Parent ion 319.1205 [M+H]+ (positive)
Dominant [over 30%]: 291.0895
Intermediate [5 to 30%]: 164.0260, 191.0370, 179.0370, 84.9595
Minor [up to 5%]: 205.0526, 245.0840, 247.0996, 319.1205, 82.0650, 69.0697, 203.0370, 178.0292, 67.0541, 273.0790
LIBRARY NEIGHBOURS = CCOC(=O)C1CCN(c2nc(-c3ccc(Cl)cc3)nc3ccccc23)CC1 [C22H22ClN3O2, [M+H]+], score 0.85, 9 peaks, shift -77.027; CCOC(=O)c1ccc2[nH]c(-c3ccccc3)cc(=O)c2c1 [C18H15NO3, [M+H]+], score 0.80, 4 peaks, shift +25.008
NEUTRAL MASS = 318.1135
CANDIDATE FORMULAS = C16H19N2O3P (-0.3 ppm), C17H19ClN2O2 (-0.9 ppm), C9H21Cl2FN6O (-1.8 ppm), C10H19ClN8S (-3.0 ppm), C12H19ClF4N2O (+3.2 ppm); 27 CHNOPSFCl formulas within 5 ppm
FORMULA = C17H19ClN2O2
NEUTRAL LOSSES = C2H4 (ethylene) to 291.0895
SMILES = c1cnc2cc(Cl)ccc2c1N1CCC(C(=O)OCC)CC1
INSTRUMENT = Orbitrap ID-X
COLLISION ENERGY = NCE 60
